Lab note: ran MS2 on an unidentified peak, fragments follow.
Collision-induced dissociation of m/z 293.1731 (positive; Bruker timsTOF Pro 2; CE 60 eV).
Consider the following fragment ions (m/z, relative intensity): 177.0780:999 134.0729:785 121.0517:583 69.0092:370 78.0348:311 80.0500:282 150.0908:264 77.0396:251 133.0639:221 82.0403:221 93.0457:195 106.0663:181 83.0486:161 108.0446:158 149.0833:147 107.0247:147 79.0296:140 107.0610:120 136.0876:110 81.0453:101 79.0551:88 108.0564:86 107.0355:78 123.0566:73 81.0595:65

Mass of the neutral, [M+H]+ basis: 293.1731 - 1.0073 = 292.1658 Da
Exam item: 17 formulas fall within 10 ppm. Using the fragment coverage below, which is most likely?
C13H20N6O2 +3.6 ppm, 100%
C17H24O4 -5.6 ppm, 46%
C12H24N2O6 +8.2 ppm, 46%
C8H18F2N10 -8.8 ppm, 66%
C14H25FO5 -9.5 ppm, 43%
With C13H20N6O2, the peak at m/z 69.0092 becomes C2HN2O+; with C8H18F2N10 it stays unassigned.
Best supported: C13H20N6O2, mass error +3.6 ppm, RDBE 7.
Key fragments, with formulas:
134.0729 C7H8N3+, loss of C6H13N3O2
121.0517 C5H5N4+, loss of C8H16N2O2
93.0457 C5H5N2+, loss of C8H16N4O2
82.0403 C3H4N3+, loss of C10H17N3O2
69.0092 C2HN2O+, loss of C11H20N4O
Putative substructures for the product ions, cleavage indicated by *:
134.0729 *Cc1nc2n(n1)CCCC2*
69.0092 *c1noc(*)n1
The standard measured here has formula C13H20N6O2 and structure n1oc(NC2CCCn3nc(COC)nc32)nc1C(C)C.
